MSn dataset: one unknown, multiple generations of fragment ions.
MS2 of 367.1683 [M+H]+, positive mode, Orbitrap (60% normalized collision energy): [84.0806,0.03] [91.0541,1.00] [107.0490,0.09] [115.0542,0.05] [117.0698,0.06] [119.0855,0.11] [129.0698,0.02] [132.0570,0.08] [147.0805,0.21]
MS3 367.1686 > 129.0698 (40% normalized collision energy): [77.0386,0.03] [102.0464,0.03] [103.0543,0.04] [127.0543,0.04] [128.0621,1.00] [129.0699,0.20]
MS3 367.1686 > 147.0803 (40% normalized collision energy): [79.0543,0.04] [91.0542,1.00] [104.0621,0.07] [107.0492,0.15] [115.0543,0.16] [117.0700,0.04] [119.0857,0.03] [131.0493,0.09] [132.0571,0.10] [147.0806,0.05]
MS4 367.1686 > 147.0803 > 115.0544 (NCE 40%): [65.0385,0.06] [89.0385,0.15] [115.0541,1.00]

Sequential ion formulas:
C18H27N2O4S+ -(C8H18N2O4S)-> C10H9+
C18H27N2O4S+ -(C8H16N2O3S)-> C10H11O+ -(CH4O)-> C9H7+
Anyone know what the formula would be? C18H26N2O4S. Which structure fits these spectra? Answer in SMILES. C1(C(=O)NC2CCN(S(=O)(=O)CC)CC2)(c2ccccc2OC)CC1.
